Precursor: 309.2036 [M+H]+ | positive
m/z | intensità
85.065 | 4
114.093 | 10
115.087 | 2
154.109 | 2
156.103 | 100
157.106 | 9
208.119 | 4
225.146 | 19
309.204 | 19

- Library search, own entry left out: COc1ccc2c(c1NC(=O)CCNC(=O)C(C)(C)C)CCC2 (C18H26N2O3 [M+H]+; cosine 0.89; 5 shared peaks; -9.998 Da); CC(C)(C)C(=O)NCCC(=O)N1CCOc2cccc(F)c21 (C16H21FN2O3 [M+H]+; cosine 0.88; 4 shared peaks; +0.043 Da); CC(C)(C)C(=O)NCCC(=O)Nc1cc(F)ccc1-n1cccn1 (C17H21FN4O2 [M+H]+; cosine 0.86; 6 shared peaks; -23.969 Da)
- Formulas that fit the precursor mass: C14H24N6O2 (+0.8 ppm), C14H32N2OS2 (+2.3 ppm), C11H25FN6O3 (-2.9 ppm), C15H33O2PS (+7.9 ppm); 17 CHNOPSFCl formulas within 10 ppm
- Which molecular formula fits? C14H24N6O2
- Main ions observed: 225.146 C9H17N6O+; 208.119 C9H14N5O+; 156.103 C8H14NO2+; 114.093 C6H12NO+; 85.065 C5H9O+
- Deduced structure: CC(C)CC(=O)NCCC(=O)NC(C)c1nnnn1C1CC1
- Instrument: Bruker timsTOF Pro 2
- Which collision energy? 20 eV
- CCS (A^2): 245.4
